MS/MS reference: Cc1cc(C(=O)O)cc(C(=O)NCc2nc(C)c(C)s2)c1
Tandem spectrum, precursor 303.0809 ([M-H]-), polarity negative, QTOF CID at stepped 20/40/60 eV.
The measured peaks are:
85.0125:17 124.0227:7[C6H6NS-] 134.0609:94[C8H8NO-] 173.0719:8 225.1040:4 259.0913:21[C14H15N2OS-] 303.0818:100[C15H15N2O3S-]
Collision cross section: 186.7
